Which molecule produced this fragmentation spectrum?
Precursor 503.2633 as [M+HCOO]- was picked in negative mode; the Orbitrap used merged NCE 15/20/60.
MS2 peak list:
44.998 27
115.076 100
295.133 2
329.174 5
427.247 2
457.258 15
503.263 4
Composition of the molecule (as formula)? C27H38O6
Can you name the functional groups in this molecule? ester; ketone; alcohol; steroid-type tetracycle
Suggested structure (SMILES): CC(C)(C)CC(=O)OCC(=O)C1(O)CCC2C3CCC4=CC(=O)C=CC4(C)C3C(O)CC21C
Q: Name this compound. prednisolone tebutate
